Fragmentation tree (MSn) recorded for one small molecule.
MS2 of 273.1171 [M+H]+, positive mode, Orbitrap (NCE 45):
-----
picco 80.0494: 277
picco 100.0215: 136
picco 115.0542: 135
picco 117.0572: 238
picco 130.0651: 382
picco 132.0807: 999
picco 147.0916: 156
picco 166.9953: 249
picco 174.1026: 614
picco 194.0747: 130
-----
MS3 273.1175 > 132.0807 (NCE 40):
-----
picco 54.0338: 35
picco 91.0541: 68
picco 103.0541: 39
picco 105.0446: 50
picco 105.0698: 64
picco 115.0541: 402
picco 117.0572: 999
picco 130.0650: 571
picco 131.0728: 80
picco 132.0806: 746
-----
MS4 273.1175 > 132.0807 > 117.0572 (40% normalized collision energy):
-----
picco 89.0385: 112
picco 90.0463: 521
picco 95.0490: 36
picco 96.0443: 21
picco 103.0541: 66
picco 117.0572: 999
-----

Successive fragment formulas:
C14H17N4S+ -(C5H7N3S)-> C9H10N+ -(CH3)-> C8H7N+
What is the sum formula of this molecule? C14H16N4S. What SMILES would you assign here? c1(N2CCCC2c2cccnc2)nc(C2CC2)ns1.
